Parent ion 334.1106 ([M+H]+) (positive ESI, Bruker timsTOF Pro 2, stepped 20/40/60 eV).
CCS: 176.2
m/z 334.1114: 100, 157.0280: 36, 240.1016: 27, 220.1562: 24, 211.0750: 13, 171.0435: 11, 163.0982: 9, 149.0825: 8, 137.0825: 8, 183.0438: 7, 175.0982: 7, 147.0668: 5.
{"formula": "C12H20ClN5O2S", "smiles": "Clc1c(N)ncnc1N1CCC(N(CC)S(C)(=O)=O)CC1"}
